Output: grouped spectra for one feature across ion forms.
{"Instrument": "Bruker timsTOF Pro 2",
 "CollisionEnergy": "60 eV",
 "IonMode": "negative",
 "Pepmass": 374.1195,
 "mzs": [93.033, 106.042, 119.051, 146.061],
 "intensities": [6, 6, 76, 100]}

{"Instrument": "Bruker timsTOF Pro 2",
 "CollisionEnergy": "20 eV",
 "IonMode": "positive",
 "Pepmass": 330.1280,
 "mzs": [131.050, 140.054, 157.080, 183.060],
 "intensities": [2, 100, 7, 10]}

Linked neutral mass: 329.1213 from 374.1195 as [M+HCOO]-; 329.1207 from 330.1280 as [M+H]+
Question: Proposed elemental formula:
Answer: C17H19N3O2S
Question: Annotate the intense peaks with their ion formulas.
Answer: from the [M+H]+ precursor, 183.060 C8H11N2OS+, 157.080 C7H13N2S+, 140.054 C7H10NS+
Question: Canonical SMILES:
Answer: CC(C)(NC(=O)NCc1cc2ccccc2o1)c1ncc(C)s1
